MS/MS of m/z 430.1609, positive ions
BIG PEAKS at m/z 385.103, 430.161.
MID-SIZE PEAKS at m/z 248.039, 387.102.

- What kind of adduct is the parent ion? [M+H]+
- Candidate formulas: C22H24FN3O3S (+3.2 ppm), C15H32N3O5PS2 (+3.6 ppm), C20H32NO3PS2 (-5.8 ppm), C16H29ClFN3O5S (+8.3 ppm); 172 CHNOPSFCl formulas within 10 ppm
- What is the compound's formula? C22H24FN3O3S
- double_bond_equivalents: 12
- 2D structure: COc1ccc(-c2nc(C(=O)NCC(c3cccc(F)c3)N(C)C)cs2)cc1OC
- Which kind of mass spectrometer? Bruker timsTOF Pro 2
- Energy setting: 20 eV
- CCS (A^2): 212.7
